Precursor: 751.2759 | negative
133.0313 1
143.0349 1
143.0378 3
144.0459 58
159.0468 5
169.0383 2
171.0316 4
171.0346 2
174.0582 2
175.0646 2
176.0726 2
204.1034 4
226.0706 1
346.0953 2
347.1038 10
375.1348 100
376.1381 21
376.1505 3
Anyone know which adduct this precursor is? [2M-H]-. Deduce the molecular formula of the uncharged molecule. C22H20N2O4. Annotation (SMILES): C(C)Oc1cccc2cc(C(C)NC(=O)c3c[nH]c(=O)c4ccccc34)oc12. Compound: N-[1-(7-ethoxy-1-benzofuran-2-yl)ethyl]-1-oxo-1,2-dihydroisoquinoline-4-carboxamide. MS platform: Bruker timsTOF Pro 2. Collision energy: 60 eV. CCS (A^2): 270.3.
